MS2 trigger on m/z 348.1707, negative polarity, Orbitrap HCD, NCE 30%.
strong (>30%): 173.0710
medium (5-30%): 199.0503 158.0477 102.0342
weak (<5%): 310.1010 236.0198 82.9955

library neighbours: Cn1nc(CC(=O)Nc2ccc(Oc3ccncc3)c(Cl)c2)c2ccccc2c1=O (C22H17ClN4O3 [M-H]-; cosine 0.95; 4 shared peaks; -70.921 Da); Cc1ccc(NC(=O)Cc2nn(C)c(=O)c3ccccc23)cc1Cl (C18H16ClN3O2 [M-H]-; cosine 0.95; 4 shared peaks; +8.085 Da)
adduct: [M-H]-
formula: C21H23N3O2
smiles: CCCCc1ccc(NC(=O)Cc2nn(C)c(=O)c3ccccc23)cc1
